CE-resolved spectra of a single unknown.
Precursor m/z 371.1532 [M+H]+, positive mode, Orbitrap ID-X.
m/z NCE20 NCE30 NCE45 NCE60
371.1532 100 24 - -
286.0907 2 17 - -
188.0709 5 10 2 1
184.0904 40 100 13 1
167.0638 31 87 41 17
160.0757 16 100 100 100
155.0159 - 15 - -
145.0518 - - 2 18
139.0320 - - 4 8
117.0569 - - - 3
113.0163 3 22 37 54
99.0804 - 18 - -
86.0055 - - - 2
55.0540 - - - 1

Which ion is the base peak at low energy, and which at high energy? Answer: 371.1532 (C19H23N4O2S+) and 160.0757 (C10H10NO+), respectively.
Q: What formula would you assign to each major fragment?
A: 188.0709 C11H10NO2+; 184.0904 C8H14N3S+; 167.0638 C8H11N2S+; 160.0757 C10H10NO+; 113.0163 C4H5N2S+
Q: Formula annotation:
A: C19H22N4O2S
Q: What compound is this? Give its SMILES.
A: c1(OC)ccc2[nH]cc(CC(=O)NC3CCN(c4nccs4)CC3)c2c1
